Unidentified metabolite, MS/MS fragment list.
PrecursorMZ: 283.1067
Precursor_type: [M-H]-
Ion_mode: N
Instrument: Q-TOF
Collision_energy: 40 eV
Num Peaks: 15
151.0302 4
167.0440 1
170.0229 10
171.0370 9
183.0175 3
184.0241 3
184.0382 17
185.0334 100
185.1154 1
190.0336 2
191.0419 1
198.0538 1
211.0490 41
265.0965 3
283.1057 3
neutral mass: 284.1136
precursor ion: C14H14F3N2O-
fragments: 211.0490 C10H6F3N2-, 185.0334 C8H4F3N2-, 184.0382 C9H5F3N-, 170.0229 C8H3F3N-
formula: C14H15F3N2O
rdbe: 7
groups: alcohol, aniline nitrogen, nitrile, benzene ring, trifluoromethyl
smiles: N#Cc1ccc(NC2CCC(O)CC2)cc1C(F)(F)F
